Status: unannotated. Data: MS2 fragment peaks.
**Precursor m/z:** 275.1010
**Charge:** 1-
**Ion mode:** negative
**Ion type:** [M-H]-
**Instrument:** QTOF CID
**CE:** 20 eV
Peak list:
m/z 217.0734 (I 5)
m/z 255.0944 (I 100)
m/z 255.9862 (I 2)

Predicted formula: C12H15F3N2O2. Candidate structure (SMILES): CCC(Nc1cccc(OCC(F)(F)F)c1)C(N)=O.
